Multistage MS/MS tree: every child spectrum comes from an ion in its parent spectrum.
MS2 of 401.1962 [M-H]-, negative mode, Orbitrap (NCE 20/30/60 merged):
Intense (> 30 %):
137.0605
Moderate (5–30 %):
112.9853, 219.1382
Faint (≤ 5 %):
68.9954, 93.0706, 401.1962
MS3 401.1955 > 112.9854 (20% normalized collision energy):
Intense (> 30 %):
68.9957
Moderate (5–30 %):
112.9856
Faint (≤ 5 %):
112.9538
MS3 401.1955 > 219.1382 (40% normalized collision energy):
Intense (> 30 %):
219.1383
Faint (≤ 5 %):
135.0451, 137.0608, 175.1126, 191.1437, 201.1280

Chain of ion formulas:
C23H29O6- -(C9H10O4)-> C14H19O2-
State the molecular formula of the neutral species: C23H30O6. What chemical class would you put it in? Fatty Acyls / Fatty acid esters. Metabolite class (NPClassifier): Terpenoids; Sesquiterpenoids. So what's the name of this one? Ustusoic acid B. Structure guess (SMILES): CC=CC=CC=CC(=O)OC1C=C(C=O)C(O)(C(=O)O)C2(C)CCCC(C)(C)C12.
